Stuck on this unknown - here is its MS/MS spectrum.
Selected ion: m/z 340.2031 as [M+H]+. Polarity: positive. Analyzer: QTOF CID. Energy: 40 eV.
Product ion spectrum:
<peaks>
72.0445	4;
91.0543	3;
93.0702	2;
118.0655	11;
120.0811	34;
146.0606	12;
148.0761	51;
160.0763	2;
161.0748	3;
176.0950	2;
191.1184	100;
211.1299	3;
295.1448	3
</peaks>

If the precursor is [M+H]+, then M = 340.2031 - 1.0073 = 339.1958 Da.
Only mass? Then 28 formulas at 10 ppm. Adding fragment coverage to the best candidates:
C17H26FN3O3 0.0 ppm, 97%
C20H25N3O2 +3.4 ppm, 98%
C17H29N3O2S -6.6 ppm, 98%
C13H22FN9O +7.9 ppm, 98%
Rather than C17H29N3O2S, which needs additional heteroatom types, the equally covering C20H25N3O2 is selected (+3.4 ppm, RDBE 10).
The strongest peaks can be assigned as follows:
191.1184 C11H15N2O+, loss of C9H11NO
148.0761 C9H10NO+, loss of C11H16N2O
146.0606 C9H8NO+, loss of C11H18N2O
120.0811 C8H10N+, loss of C12H16N2O2
118.0655 C8H8N+, loss of C12H18N2O2
72.0445 C3H6NO+, loss of C17H20N2O
Match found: C20H25N3O2 / CCc1ccccc1NC(=O)CNc1cc(C(=O)N(C)C)ccc1C
